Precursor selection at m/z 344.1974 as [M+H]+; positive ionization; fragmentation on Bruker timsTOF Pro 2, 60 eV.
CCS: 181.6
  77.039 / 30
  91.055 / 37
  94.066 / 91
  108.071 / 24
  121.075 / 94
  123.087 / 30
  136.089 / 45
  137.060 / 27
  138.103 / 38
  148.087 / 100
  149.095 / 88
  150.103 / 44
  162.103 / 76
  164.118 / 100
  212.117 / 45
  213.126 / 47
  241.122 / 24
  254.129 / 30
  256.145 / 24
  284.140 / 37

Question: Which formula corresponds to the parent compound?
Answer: C19H25N3O3
Question: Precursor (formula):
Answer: C19H26N3O3+
Question: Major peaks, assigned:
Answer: 164.118 C9H14N3+, 162.103 C9H12N3+, 150.103 C8H12N3+, 149.095 C10H13O+, 148.087 C8H10N3+, 138.103 C7H12N3+, 136.089 C7H10N3+, 121.075 C7H9N2+
Question: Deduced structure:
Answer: CCc1cc(C)nc(N2CCOC(c3ccc(OC)c(OC)c3)C2)n1
